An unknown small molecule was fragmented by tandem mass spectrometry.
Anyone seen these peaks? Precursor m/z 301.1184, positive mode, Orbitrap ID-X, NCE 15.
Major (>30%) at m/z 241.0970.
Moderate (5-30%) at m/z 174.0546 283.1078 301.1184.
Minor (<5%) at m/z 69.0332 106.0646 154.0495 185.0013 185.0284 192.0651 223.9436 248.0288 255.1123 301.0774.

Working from [M+H]+: M = 301.1184 - 1.0073 = 300.1111 Da.
Mass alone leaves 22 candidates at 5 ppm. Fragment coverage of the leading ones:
C16H16N2O4 +0.4 ppm, 95%
C8H18ClFN6O3 -0.6 ppm, 92%
C9H22ClN4O3P -2.3 ppm, 92%
C8H20N4O6S +2.6 ppm, 91%
C10H17N6O3P +3.8 ppm, 95%
Coverage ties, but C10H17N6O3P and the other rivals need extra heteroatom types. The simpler C16H16N2O4 is right (+0.4 ppm; RDBE 10).
MS2 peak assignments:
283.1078 C16H15N2O3+, loss of water (H2O)
241.0970 C14H13N2O2+, loss of acetic acid (C2H4O2)
174.0546 C10H8NO2+, loss of C6H9NO2
Cleaved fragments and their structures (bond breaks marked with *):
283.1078 *C(=O)CCc1ccc(NC(=O)c2cc(C3CC3)on2)cc1
241.0970 *Cc1ccc(NC(=O)c2cc(C3CC3)on2)cc1
174.0546 *C(=O)CCc1ccc(NC(*)=O)cc1
Here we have 3-[4-(5-cyclopropyl-1,2-oxazole-3-amido)phenyl]propanoic acid, C16H16N2O4, whose SMILES is O=C(O)CCc1ccc(NC(=O)c2cc(C3CC3)on2)cc1.
